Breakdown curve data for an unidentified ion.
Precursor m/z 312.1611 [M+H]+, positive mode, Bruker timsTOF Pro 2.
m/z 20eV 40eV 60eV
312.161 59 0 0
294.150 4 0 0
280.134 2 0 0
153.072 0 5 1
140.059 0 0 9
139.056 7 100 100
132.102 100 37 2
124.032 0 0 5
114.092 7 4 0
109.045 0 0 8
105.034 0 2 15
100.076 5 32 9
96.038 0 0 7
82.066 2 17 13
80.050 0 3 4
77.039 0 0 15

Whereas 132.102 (C6H14NO2+) is the most intense fragment under gentle conditions, 139.056 (C8H8FO+) prevails under harsh ones.
Fragments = 139.056 C8H8FO+; 132.102 C6H14NO2+; 100.076 C5H10NO+; 82.066 C5H8N+; 77.039 C6H5+
Formula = C16H22FNO4
Smiles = COc1ccc(CCC(=O)N2CC(OC)CC2CO)cc1F
Name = 3-(3-fluoro-4-methoxyphenyl)-1-[(2S,4R)-2-(hydroxymethyl)-4-methoxypyrrolidin-1-yl]propan-1-one
